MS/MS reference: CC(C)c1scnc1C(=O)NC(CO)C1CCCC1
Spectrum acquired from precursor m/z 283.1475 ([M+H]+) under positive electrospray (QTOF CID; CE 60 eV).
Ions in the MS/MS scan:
Ion m/z: 154.033 126.038 109.012 99.027 98.008 97.011 86.007 82.066
INTENSITY: 9 100 8 49 9 6 8 9
label: [C7H8NOS+] [C6H8NS+] [C6H5S+] - - [C5H5S+] [C3H4NS+] [C5H8N+]
CCS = 168.4
